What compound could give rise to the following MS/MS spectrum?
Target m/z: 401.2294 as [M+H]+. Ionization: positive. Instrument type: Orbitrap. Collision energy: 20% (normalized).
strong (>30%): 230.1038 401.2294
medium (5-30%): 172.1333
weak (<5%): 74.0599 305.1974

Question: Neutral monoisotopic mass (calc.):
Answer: 400.2223
Question: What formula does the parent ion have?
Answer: C20H29N6O3+
Question: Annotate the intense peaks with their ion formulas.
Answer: 230.1038 C11H12N5O+; 172.1333 C9H18NO2+; 74.0599 C3H8NO+
Question: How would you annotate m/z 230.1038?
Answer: C11H12N5O+
Question: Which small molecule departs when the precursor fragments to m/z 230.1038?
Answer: C9H17NO2
Question: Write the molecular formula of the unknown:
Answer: C20H28N6O3
Question: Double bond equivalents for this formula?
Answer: 10
Question: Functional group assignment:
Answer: urea, pyrazole, pyrimidine
Question: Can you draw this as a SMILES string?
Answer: CC(C)c1cc(NC(=O)N2CCOC3(CCOCC3)CC2)n(-c2ncccn2)n1
